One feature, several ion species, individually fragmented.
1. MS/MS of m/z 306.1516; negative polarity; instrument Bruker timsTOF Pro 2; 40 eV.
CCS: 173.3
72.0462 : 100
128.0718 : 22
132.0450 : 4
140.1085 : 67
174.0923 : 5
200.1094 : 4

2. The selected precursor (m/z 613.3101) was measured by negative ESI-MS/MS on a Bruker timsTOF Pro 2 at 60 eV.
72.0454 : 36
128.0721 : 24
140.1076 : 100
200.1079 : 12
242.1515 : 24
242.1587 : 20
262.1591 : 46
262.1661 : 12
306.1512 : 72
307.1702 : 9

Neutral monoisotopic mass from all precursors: 307.1589 from 306.1516 as [M-H]-; 307.1587 from 613.3101 as [2M-H]-.
1. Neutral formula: C17H22FNO3
2. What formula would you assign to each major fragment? from the [M-H]- precursor, 174.0923 C11H12NO-; 140.1085 C8H14NO-; 132.0450 C8H6NO-; 128.0718 C6H10NO2-; 72.0462 C3H6NO-
3. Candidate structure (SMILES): CC(CCc1ccccc1F)C(=O)N1CCCC(C(=O)O)C1
